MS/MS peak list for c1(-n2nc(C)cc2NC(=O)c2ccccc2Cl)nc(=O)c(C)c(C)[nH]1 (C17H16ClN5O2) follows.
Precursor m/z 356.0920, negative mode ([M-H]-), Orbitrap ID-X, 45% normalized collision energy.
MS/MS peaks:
	139.0506, 100.0%
	244.0832, 49.0%
	122.0353, 37.6%
	234.0432, 19.5%
	356.0914, 16.8%
	41.9980, 13.6%
	198.0665, 12.1%
	177.0773, 5.0%
	259.0378, 3.7%
	121.0401, 3.1%
	121.0513, 2.7%
